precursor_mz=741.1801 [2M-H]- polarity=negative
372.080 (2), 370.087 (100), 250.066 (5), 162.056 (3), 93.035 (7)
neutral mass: 371.0940
formula: C18H17N3O4S
smiles: Cc1oc(-c2cccs2)nc1C(=O)NCCNC(=O)c1ccc(O)cc1
instrument: Bruker timsTOF Pro 2
collision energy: stepped 20/40/60 eV
ccs: 249.4
